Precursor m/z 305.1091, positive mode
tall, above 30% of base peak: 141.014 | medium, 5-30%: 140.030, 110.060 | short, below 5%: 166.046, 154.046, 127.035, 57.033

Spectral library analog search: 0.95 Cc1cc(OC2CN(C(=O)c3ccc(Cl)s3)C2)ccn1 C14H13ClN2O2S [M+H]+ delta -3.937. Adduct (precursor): [M+H]+. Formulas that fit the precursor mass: C16H14F2N2O2 (-1.7 ppm), C9H14F2N8S (-3.9 ppm), C11H17F5N2S (-4.7 ppm); 28 CHNOPSFCl formulas within 5 ppm. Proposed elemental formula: C16H14F2N2O2. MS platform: Orbitrap ID-X. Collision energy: NCE 60%.
